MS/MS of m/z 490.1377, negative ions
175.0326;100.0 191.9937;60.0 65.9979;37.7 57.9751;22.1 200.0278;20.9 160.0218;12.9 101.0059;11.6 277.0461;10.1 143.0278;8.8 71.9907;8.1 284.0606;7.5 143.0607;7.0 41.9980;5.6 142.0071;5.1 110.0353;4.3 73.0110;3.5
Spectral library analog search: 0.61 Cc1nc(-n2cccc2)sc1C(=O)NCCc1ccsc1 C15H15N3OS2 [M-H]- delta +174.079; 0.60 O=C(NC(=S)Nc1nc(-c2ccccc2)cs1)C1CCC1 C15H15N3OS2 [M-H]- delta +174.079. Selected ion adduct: [M-H]-. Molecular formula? C25H25N5O2S2. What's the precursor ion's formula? C25H24N5O2S2-. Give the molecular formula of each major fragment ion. 277.0461 C13H13N2OS2-, 110.0353 C4H4N3O-, 41.9980 CNO-. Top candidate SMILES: CCC(Sc1nc(=O)cc(N)n1CCc1ccccc1)C(=O)Nc1nc(-c2ccccc2)cs1. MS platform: Orbitrap ID-X. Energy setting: NCE 60%.
